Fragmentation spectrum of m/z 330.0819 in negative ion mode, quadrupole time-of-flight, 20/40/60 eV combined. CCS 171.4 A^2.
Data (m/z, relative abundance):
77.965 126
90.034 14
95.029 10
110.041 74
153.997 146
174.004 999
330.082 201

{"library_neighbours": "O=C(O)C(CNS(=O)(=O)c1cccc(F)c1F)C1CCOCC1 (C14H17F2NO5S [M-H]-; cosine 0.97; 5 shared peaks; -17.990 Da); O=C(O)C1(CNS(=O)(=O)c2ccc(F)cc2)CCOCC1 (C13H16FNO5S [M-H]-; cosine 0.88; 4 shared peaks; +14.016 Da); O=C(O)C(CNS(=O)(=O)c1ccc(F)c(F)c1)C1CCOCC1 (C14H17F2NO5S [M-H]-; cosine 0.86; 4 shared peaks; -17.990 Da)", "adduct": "[M-H]-", "candidate_formulas": "C14H18FNO5S (+0.6 ppm), C15H11F2N5O2 (+3.3 ppm), C13H17NO9 (-3.5 ppm), C16H20Cl2FNO (-4.3 ppm), C10H11F6N5O (+7.2 ppm); 63 CHNOPSFCl formulas within 10 ppm", "formula": "C14H18FNO5S", "smiles": "O=C(O)C(CNS(=O)(=O)c1ccccc1F)C1CCOCC1"}
